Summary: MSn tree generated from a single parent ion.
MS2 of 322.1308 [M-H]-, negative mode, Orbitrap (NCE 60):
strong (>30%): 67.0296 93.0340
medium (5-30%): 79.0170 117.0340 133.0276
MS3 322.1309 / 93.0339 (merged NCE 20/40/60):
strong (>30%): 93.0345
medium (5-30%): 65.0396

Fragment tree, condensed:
C17H16N5O2-, minus C11H11N5O gives C6H5O-
Write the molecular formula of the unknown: C17H17N5O2
Compound: 5-{[3-(1H-imidazol-1-yl)propyl]amino}-2-(phenoxymethyl)-1,3-oxazole-4-carbonitrile
Deduced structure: N#Cc1nc(COc2ccccc2)oc1NCCCn1ccnc1
